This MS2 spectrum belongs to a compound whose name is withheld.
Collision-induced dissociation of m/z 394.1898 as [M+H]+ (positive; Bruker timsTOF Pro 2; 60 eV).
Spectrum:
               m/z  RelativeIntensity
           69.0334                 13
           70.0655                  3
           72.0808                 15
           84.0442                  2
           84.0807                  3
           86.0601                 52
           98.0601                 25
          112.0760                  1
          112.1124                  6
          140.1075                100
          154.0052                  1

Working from [M+H]+: M = 394.1898 - 1.0073 = 393.1825 Da.
82 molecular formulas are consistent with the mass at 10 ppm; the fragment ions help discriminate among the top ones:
C20H28ClN3O3 +1.5 ppm, 100%
C19H28N3O4P +2.0 ppm, 100%
C18H27N5O3S -2.4 ppm, 100%
C18H24FN5O4 +3.3 ppm, 100%
C18H24F5N3O -3.6 ppm, 100%
Peak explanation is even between C20H28ClN3O3 and C19H28N3O4P. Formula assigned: C20H28ClN3O3 (+1.5 ppm, RDBE 8).
Formulas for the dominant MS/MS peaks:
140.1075 C8H14NO+, loss of C12H15ClN2O2
112.1124 C7H14N+, loss of C13H15ClN2O3
98.0601 C5H8NO+, loss of C15H21ClN2O2
86.0601 C4H8NO+, loss of C16H21ClN2O2
72.0808 C4H10N+, loss of C16H19ClN2O3; valine immonium
70.0655 C4H8N+, loss of C16H21ClN2O3; pyrrolinium (proline/pyrrolidine immonium)
69.0334 C4H5O+, loss of C16H24ClN3O2
Substructures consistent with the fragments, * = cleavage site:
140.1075 *C(C(C)C)N1CCCC1=O
98.0601 *C(=O)N(CC)CC
86.0601 *N1CCCC1=O
72.0808 *N(CC)CC
Identified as CCN(CC)C(=O)c1ccc(NC(=O)C(C(C)C)N2CCCC2=O)cc1Cl (molecular formula C20H28ClN3O3).
A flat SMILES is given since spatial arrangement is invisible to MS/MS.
